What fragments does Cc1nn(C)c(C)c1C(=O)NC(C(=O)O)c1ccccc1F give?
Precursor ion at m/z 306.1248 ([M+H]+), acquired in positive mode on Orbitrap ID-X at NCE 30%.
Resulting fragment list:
5-30%: 262.135 [C14H17FN3O+] 221.035 217.114 205.016 154.097 [C7H12N3O+] 128.106 103.122 86.096
30-100%: 306.125 [C15H17FN3O3+] 260.119 [C14H15FN3O+] 137.070 [C7H9N2O+] 111.091 [C6H11N2+]
